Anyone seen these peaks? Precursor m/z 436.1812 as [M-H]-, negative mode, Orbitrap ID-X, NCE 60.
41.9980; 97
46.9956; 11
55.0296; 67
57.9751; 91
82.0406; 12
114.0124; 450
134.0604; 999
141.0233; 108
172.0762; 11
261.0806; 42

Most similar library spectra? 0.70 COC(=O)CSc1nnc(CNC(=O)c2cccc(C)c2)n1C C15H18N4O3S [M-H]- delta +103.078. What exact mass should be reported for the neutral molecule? 437.1885. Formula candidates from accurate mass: C23H27N5O2S (-0.2 ppm), C11H27F3N9O4P (+2.1 ppm), C20H34ClFNO4P (-3.0 ppm), C12H29F2N7O6S (+3.8 ppm); 75 CHNOPSFCl formulas within 5 ppm. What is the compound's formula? C23H27N5O2S. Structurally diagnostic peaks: 41.9980 = cyanate. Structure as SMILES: c1ccc(C(=O)NCc2nnc(SCC(=O)Nc3c(C)cccc3CC)n2C)cc1C.
